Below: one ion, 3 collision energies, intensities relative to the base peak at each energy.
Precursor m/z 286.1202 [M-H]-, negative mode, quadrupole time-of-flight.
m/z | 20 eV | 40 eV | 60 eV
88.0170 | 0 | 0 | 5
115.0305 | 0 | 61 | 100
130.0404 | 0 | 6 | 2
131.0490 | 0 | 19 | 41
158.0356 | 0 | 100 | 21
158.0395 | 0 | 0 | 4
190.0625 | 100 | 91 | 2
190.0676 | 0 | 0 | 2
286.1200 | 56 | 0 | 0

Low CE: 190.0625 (C9H8N3O2-) most intense. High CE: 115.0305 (C7H3N2-) most intense.
1. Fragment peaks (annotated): 190.0625 C9H8N3O2-, 158.0356 C8H4N3O-, 115.0305 C7H3N2-
2. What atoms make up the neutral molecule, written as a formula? C15H17N3O3
3. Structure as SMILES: O=C(OC)c1cccc2[nH]c(NC(=O)C3CC(C)C3)nc12
